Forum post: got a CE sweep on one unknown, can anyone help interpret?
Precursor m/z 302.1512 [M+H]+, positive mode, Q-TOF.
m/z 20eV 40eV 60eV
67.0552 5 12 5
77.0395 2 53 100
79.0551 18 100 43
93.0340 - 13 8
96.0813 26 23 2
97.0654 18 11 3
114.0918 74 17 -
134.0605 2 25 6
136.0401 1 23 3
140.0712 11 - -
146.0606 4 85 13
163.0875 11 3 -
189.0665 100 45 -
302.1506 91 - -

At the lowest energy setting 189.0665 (C10H9N2O2+) is the base peak; at the highest, 77.0395 (C6H5+) is.
1. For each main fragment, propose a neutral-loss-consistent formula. 189.0665 C10H9N2O2+; 163.0875 C9H11N2O+; 146.0606 C9H8NO+; 140.0712 C7H10NO2+; 136.0401 C7H6NO2+; 134.0605 C8H8NO+; 114.0918 C6H12NO+; 97.0654 C6H9O+
2. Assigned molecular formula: C16H19N3O3
3. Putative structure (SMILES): O=C(NCCc1noc2ccccc12)N1CC2C(CO)C2C1
